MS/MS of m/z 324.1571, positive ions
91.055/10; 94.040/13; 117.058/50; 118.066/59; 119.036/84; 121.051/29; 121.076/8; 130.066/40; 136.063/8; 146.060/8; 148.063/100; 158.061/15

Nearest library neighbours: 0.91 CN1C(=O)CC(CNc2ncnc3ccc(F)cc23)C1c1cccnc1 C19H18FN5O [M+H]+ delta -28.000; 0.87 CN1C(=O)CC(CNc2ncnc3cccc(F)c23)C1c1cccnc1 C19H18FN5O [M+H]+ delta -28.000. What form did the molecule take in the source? [M+H]+. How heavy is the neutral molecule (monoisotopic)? 323.1495. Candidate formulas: C16H17N7O (+1.1 ppm), C13H18FN7O2 (-2.4 ppm), C15H27ClFNOS (+3.8 ppm), C14H27FNO2PS (+4.4 ppm); 35 CHNOPSFCl formulas within 10 ppm. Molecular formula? C16H17N7O. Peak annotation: 158.061 C10H8NO+; 148.063 C6H6N5+; 146.060 C9H8NO+; 130.066 C9H8N+; 121.051 C5H5N4+; 119.036 C5H3N4+; 118.066 C8H8N+; 117.058 C8H7N+. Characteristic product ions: 136.063 = protonated adenine. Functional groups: lactam, pyridine, imidazole, pyrimidine. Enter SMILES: CN1C(=O)CC(CNc2ncnc3nc[nH]c23)C1c1cccnc1. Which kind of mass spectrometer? Bruker timsTOF Pro 2. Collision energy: 60 eV. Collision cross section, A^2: 176.2.
